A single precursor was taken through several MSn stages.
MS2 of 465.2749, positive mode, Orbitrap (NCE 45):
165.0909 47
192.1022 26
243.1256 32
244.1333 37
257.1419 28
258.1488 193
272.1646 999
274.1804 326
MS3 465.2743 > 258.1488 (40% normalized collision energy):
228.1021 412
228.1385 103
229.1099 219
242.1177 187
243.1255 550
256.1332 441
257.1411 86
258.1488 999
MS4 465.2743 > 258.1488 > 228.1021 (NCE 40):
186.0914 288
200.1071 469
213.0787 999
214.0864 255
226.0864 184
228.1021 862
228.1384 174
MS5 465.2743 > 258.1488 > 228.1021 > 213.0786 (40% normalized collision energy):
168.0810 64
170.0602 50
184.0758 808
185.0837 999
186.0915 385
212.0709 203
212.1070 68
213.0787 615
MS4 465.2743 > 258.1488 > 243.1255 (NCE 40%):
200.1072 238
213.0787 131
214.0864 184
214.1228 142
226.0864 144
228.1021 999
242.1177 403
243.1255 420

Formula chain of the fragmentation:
C28H37N2O4+ -(C12H17NO2)-> C16H20NO2+ -(C2H6)-> C14H14NO2+ -(CH3)-> C13H11NO2+
C28H37N2O4+ -(C12H17NO2)-> C16H20NO2+ -(CH3)-> C15H17NO2+
{"adduct": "[M+H]+", "formula": "C28H36N2O4", "np_class": "Alkaloids / Tyrosine alkaloids / Isoquinoline alkaloids", "name": "Psychotrine", "smiles": "COc1cc2c(cc1O)CCN=C2CC1CC2c3cc(OC)c(OC)cc3CCN2CC1CC"}
